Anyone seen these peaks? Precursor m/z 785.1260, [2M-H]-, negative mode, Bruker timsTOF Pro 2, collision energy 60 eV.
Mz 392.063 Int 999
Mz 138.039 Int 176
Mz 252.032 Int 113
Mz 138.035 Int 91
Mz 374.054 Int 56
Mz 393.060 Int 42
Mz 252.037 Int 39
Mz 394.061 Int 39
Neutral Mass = 393.0680
Formula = C21H13ClFN3O2
Smiles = c1cc(Cl)cc(-c2nc3ccccc3nc2O)c1NC(=O)c1ccc(F)cc1
Name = N-[4-chloro-2-(3-hydroxyquinoxalin-2-yl)phenyl]-4-fluorobenzamide
